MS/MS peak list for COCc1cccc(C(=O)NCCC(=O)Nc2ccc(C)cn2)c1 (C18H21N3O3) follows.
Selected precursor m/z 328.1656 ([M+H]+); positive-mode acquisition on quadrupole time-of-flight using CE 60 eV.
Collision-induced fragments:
peak_list = {149.061: (55, "C9H9O2+"), 145.076: (10, "C9H9N2+"), 134.061: (2, "C8H8NO+"), 121.077: (7, "C7H9N2+"), 121.065: (28, "C8H9O+"), 119.050: (10, "C8H7O+"), 109.077: (58, "C6H9N2+"), 92.050: (61, "C6H6N+"), 91.055: (17, "C7H7+"), 89.039: (100, "C7H5+"), 77.039: (6, "C6H5+")}
